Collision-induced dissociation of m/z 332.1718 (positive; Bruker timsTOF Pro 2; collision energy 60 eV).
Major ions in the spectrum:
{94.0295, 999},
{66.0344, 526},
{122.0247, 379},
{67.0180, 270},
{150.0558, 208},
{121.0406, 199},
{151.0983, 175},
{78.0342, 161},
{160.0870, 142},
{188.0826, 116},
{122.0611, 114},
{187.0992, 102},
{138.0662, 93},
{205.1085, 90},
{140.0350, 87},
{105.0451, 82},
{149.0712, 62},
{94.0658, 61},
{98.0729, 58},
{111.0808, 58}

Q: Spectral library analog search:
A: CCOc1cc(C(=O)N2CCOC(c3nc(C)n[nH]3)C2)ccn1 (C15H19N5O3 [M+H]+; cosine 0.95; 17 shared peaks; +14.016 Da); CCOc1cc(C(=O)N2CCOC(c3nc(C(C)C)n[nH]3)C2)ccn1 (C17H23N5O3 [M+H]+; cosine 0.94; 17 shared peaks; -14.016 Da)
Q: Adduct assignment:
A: [M+H]+
Q: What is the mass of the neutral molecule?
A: 331.1644
Q: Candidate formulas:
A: C16H21N5O3 (+0.3 ppm), C10H26ClN5O5 (+6.9 ppm), C9H26N5O6P (+7.4 ppm), C12H25N7S2 (+9.8 ppm); 36 CHNOPSFCl formulas within 10 ppm
Q: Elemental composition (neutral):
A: C16H21N5O3
Q: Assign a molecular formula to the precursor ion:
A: C16H22N5O3+
Q: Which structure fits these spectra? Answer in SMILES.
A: CCOc1cc(C(=O)N2CCOC(c3nc(CC)n[nH]3)C2)ccn1
